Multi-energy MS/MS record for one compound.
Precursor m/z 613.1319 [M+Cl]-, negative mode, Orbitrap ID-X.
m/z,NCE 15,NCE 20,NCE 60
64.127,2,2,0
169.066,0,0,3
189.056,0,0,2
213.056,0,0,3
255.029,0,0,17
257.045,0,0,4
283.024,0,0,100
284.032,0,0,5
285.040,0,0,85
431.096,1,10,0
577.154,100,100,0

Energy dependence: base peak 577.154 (C27H29O14-) at low CE -> 283.024 (C15H7O6-) at high CE.
Fragments	577.154 C27H29O14-, 285.040 C15H9O6-, 283.024 C15H7O6-, 255.029 C14H7O5-
Formula	C27H30O14
Class	Flavonoid glycosides
Smiles	c12cc(OC3OC(C)C(O)C(O)C3O)cc(O)c1c(=O)c(OC1OC(C)C(O)C(O)C1O)c(-c1ccc(O)cc1)o2
Name	Kaempferitrin
Reported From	Arabidopsis thaliana, Chenopodiastrum murale and 35 more
